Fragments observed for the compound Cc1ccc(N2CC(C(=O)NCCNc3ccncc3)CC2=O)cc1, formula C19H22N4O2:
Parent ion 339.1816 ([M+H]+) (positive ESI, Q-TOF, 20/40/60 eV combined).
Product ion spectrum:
m/z=91.0545 | relInt=6 | id=C7H7+
m/z=95.0606 | relInt=47 | id=C5H7N2+
m/z=120.0813 | relInt=44 | id=C8H10N+
m/z=121.0782 | relInt=13 | id=C7H9N2+
m/z=126.0552 | relInt=6 | id=C6H8NO2+
m/z=220.1084 | relInt=7 | id=C11H14N3O2+
m/z=339.1821 | relInt=100 | id=C19H23N4O2+
